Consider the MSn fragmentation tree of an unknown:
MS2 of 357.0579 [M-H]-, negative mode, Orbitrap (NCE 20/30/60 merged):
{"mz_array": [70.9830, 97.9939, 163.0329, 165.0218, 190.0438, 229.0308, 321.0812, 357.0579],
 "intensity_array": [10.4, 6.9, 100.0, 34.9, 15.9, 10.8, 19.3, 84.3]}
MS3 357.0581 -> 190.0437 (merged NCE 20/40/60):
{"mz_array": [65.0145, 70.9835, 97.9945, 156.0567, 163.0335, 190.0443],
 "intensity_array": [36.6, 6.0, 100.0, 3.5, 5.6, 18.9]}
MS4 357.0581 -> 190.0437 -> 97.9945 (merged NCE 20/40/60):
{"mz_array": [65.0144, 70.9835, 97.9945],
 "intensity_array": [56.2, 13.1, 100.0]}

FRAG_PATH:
C17H14ClN4OS- -(C8H6ClNO)-> C9H8N3S- -(C6H6N)-> C3H2N2S-
Question: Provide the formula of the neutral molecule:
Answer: C17H15ClN4OS
Question: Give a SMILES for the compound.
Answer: c1nc(Nc2cc(C)ccn2)sc1C(=O)Nc1c(C)cccc1Cl
